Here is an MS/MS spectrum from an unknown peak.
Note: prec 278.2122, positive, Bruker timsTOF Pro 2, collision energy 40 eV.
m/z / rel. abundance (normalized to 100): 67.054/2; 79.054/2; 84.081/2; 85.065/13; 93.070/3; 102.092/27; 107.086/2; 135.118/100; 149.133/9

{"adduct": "[M+H]+", "precursor_ion": "C17H28NO2+", "formula": "C17H27NO2", "smiles": "O=C(CC12CC3CC(CC(C3)C1)C2)NCC1CCCO1"}
